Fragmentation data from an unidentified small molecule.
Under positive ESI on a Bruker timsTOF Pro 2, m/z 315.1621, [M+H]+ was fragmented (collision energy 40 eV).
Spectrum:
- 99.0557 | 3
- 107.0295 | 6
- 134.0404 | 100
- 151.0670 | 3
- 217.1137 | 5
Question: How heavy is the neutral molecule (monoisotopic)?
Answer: 314.1543
Question: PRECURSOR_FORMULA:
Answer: C17H20FN4O+
Question: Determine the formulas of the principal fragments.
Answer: 217.1137 C13H14FN2+, 151.0670 C8H8FN2+, 134.0404 C8H5FN+, 107.0295 C7H4F+
Question: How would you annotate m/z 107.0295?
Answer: C7H4F+
Question: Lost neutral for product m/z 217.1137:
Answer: C4H6N2O
Question: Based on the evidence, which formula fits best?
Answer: C17H19FN4O
Question: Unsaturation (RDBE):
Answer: 10
Question: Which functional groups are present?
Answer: secondary amine, nitrile, benzene ring, pyrazole, aryl fluoride
Question: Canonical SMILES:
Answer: Cn1cc(OC2CCCC2NCc2ccc(C#N)c(F)c2)cn1
